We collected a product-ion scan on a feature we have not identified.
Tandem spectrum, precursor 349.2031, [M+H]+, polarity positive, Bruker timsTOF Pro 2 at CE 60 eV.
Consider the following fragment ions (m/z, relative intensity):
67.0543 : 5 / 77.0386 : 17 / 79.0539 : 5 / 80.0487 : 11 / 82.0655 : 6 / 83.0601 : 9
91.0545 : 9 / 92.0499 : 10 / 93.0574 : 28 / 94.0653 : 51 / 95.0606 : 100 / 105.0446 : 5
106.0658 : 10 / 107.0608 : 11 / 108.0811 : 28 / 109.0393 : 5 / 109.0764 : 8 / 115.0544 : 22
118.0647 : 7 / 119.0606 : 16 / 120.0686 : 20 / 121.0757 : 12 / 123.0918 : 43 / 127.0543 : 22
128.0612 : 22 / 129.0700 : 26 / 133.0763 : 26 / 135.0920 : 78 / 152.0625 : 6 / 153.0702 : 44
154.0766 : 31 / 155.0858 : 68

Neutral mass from [M+H]+: 349.2031 - 1.0073 = 348.1958 Da.
formula_candidates=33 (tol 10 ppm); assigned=C21H24N4O; error=+2.3 ppm; rdbe=12
Identify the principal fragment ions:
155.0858 C12H11+, loss of C9H14N4O
153.0702 C12H9+, loss of C9H16N4O
135.0920 C8H11N2+, loss of C13H14N2O
95.0606 C5H7N2+, loss of C16H18N2O
94.0653 C6H8N+, loss of C15H17N3O
These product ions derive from Cn1cc(C2CCN(C(=O)NCCc3ccc4ccccc4c3)C2)cn1, molecular formula C21H24N4O.
